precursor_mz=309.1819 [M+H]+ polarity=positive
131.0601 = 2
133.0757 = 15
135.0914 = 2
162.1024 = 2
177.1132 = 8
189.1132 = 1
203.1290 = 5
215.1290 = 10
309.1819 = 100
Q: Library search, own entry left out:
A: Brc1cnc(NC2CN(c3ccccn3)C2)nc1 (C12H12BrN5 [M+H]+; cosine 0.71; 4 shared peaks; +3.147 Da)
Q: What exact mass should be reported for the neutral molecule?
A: 308.1749
Q: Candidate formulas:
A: C13H25FN2O5 (-0.4 ppm), C17H20N6 (-1.0 ppm), C16H30ClFS (+1.8 ppm), C15H29ClO4 (-2.6 ppm); 12 CHNOPSFCl formulas within 5 ppm
Q: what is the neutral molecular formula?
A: C17H20N6
Q: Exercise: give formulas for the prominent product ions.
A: 215.1290 C12H15N4+, 203.1290 C11H15N4+, 177.1132 C9H13N4+, 133.0757 C8H9N2+
Q: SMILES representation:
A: Cc1cc(N(C)C2CN(c3ccccn3)C2)n2nc(C)cc2n1
Q: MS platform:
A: Orbitrap ID-X
Q: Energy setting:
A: 20% (normalized)
